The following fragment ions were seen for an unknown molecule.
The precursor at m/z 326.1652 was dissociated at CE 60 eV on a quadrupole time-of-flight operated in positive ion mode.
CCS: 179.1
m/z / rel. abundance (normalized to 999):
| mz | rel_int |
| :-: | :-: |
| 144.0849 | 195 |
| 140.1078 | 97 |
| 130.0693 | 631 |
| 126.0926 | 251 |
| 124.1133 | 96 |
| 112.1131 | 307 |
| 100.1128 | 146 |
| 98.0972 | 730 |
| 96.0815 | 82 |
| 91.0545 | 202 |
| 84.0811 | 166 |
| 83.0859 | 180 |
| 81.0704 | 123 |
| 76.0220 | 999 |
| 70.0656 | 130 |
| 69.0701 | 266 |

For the [M+H]+ case the neutral comes to 326.1652 - 1.0073 = 325.1579 Da.
10 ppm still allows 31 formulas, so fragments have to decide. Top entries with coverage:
C11H24FN5O3S -1.4 ppm, 96%
C14H23N5O2S +2.1 ppm, 100%
C12H28N3O3PS -3.0 ppm, 96%
C13H27NO6S +6.2 ppm, 96%
C11H27N5O2S2 -8.3 ppm, 96%
C14H23N5O2S was retained as the molecular formula: +2.1 ppm, RDBE 6, best fragment agreement.
Fragment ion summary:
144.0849 C7H14NS+, loss of C7H10N4O2
130.0693 C6H12NS+, loss of C8H12N4O2
126.0926 C7H12NO+, loss of C7H12N4OS
112.1131 C7H14N+, loss of C7H10N4O2S
98.0972 C6H12N+, loss of C8H12N4O2S
84.0811 C5H10N+, loss of C9H14N4O2S; tetrahydropyridinium (piperidine type)
83.0859 C6H11+, loss of C8H13N5O2S
76.0220 C2H6NS+, loss of C12H18N4O2
69.0701 C5H9+, loss of C9H15N5O2S
Suggested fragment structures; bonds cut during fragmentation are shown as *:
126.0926 *C(=O)N1CCCC(C)C1
98.0972 *N1CCCC(C)C1
84.0811 *C1CCCN(*)C1
83.0859 *CCCC(C)C*
Annotation: CC1CCCN(C(=O)CSc2nnnn2C2CCOCC2)C1, C14H23N5O2S
